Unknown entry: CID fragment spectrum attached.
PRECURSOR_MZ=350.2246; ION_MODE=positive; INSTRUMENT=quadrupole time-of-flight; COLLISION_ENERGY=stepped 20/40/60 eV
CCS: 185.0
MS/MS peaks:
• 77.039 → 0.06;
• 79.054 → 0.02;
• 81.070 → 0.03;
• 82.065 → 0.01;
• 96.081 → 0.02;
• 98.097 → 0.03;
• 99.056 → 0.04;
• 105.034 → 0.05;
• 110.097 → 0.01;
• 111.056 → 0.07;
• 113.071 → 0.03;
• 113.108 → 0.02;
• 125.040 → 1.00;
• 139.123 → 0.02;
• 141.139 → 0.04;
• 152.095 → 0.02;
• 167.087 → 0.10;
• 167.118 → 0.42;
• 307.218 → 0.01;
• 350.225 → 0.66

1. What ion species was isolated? [M+H]+
2. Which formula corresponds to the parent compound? C19H28FN3O2
3. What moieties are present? tertiary amine; urea; benzene ring; pyrrolidine; aryl fluoride
4. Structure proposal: CC(C)Oc1ccc(CNC(=O)N2CCC3CCC(C2)N3C)cc1F
5. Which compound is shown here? N-{[3-fluoro-4-(propan-2-yloxy)phenyl]methyl}-9-methyl-3,9-diazabicyclo[4.2.1]nonane-3-carboxamide
